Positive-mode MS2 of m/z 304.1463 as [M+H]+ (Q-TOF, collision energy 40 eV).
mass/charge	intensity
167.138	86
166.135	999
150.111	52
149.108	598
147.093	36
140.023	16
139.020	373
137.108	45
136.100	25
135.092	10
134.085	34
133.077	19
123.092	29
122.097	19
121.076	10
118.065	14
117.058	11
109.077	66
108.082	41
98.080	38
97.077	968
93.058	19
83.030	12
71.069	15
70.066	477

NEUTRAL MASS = 303.1383
FORMULA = C16H18FN3O2
FRAGMENTS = 139.020 C7H4FO2+, 137.108 C8H13N2+, 97.077 C5H9N2+, 70.066 C4H8N+
SMILES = Cc1c(C2CCCN2C(=O)c2c(O)cccc2F)cnn1C
